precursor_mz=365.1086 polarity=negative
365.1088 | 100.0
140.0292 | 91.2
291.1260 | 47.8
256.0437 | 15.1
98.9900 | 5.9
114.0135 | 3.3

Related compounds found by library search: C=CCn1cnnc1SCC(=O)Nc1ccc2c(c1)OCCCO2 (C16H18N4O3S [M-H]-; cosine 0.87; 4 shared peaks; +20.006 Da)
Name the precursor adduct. [M-H]-
What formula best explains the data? C19H18N4O2S
What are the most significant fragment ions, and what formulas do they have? 256.0437 C14H10NO2S-, 140.0292 C5H6N3S-, 114.0135 C3H4N3S-
Structural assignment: O=C(CSc1nncn1C1CC1)Nc1ccc(Oc2ccccc2)cc1
State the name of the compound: 2-[(4-cyclopropyl-4H-1,2,4-triazol-3-yl)sulfanyl]-N-(4-phenoxyphenyl)acetamide
MS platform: Bruker timsTOF Pro 2
Which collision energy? 20 eV
CCS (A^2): 192.3
